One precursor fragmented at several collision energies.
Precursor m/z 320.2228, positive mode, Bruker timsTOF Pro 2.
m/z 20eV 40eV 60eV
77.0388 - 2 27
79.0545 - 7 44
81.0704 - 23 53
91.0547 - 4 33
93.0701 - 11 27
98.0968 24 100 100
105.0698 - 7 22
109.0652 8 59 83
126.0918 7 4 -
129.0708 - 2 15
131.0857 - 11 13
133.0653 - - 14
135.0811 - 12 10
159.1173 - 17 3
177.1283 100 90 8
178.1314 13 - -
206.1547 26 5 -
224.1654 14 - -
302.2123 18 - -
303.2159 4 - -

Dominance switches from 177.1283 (C12H17O+) to 98.0968 (C6H12N+) across the collision energy range.
{"adduct": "[M+H]+", "fragments": "302.2123 C19H28NO2+, 224.1654 C13H22NO2+, 206.1547 C13H20NO+, 177.1283 C12H17O+, 159.1173 C12H15+, 135.0811 C9H11O+, 133.0653 C9H9O+, 131.0857 C10H11+", "formula": "C19H29NO3", "smiles": "N1(C(=O)CC2(O)CCCC2)CCC(C)CC1c1ccc(CC)o1", "name": "1-[2-(5-ethylfuran-2-yl)-4-methylpiperidin-1-yl]-2-(1-hydroxycyclopentyl)ethan-1-one"}
